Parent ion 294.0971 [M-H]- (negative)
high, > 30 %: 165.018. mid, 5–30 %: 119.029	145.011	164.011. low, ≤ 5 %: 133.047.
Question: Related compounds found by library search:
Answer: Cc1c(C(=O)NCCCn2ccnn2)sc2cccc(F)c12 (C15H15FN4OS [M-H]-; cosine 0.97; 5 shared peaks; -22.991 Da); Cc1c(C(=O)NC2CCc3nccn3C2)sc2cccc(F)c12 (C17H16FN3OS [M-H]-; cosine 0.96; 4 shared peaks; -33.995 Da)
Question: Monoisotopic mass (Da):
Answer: 295.1042
Question: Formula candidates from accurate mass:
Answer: C15H18FNO2S (+0.5 ppm), C10H19ClFN5S (+3.4 ppm), C12H17ClF3N3 (-6.6 ppm), C15H21NOS2 (-7.0 ppm), C6H17F3N5O3P (+7.7 ppm); 31 CHNOPSFCl formulas within 10 ppm
Question: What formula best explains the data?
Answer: C15H18FNO2S
Question: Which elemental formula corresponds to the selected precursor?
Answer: C15H17FNO2S-
Question: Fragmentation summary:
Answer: 165.018 C9H6FS-, 164.011 C9H5FS-, 145.011 C9H5S-
Question: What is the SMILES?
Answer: Cc1c(C(=O)NC(C)(C)CCO)sc2cccc(F)c12
Question: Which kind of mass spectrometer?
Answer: Bruker timsTOF Pro 2
Question: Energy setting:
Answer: 40 eV
Question: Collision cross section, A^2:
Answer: 167.8
